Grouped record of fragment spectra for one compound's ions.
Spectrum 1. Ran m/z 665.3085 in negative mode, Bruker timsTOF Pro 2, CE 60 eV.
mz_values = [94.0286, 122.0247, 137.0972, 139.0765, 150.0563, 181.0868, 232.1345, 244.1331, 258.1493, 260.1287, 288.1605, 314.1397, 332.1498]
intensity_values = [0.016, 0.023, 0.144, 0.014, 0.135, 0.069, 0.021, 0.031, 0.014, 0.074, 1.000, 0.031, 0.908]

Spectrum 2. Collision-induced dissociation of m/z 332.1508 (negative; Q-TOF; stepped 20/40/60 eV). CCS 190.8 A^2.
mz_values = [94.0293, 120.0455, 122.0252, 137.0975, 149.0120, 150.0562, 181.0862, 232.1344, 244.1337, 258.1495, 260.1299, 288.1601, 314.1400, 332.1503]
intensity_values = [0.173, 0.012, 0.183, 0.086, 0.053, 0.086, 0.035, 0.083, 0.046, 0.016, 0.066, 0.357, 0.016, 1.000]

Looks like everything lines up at 333.1579 from 665.3085 as [2M-H]-; 333.1581 from 332.1508 as [M-H]- neutral.
1. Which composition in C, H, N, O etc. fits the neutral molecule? C18H23NO5
2. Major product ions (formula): from the [2M-H]- precursor, 332.1498 C18H22NO5-; 288.1605 C17H22NO3-; 260.1287 C15H18NO3-; 150.0563 C8H8NO2-; 137.0972 C9H13O-
3. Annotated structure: O=C(O)CC1(CC(=O)Nc2cccc3c2OCCO3)CCCCC1
